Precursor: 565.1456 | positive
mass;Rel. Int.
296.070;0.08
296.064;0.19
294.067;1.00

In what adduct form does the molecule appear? [2M+Na]+. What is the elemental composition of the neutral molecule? C13H15ClFNO2. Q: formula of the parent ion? C26H30Cl2F2N2NaO4+. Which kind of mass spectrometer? Bruker timsTOF Pro 2. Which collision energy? 20 eV. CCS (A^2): 222.0.
